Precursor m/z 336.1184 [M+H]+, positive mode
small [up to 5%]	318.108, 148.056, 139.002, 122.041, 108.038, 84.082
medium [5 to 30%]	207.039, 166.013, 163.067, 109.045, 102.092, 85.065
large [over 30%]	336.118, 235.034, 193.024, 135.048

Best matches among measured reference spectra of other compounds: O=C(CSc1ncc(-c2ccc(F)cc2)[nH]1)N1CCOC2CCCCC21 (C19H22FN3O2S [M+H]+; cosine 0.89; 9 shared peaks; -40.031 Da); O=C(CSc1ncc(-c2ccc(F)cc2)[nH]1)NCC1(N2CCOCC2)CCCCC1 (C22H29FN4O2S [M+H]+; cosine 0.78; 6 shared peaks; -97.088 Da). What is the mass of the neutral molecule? 335.1104. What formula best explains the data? C16H18FN3O2S. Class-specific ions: 109.045 = fluorobenzyl. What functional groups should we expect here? amide; thioether; benzene ring; imidazole; aryl fluoride. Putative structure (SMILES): O=C(CSc1ncc(-c2ccc(F)cc2)[nH]1)NCC1CCCO1. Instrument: Bruker timsTOF Pro 2. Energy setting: 20/40/60 eV combined. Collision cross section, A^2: 185.8.
